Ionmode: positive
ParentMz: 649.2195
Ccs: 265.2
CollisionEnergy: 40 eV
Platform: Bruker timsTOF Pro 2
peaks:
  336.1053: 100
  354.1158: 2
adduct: [2M+Na]+
formula: C15H20FNO3S
